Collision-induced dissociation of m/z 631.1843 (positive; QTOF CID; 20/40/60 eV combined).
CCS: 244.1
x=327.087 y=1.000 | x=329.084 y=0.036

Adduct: [2M+Na]+
Neutral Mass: 304.0979
Formula: C16H17ClN2O2
